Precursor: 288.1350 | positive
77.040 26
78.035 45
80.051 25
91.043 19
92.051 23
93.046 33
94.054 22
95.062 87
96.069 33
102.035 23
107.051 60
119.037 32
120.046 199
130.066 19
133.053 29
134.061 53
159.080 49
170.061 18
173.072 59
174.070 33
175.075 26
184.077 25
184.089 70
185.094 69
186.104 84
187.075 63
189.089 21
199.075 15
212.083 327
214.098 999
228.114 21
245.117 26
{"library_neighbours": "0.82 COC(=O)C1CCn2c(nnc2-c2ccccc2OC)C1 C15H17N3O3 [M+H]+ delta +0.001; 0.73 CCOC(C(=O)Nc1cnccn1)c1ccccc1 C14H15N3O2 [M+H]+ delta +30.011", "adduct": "[M+H]+", "neutral_mass": "287.1270", "formula": "C15H17N3O3", "fragments": "214.098 C12H12N3O+; 212.083 C12H10N3O+; 186.104 C11H12N3+", "diagnostic_ions": "77.040 = phenyl", "name": "methyl 3-(2-methoxyphenyl)-5H,6H,7H,8H-[1,2,4]triazolo[4,3-a]pyridine-6-carboxylate", "smiles": "COC(=O)C1CCc2nnc(-c3ccccc3OC)n2C1", "instrument": "Bruker timsTOF Pro 2", "collision_energy": "60 eV", "ccs": "163.6"}
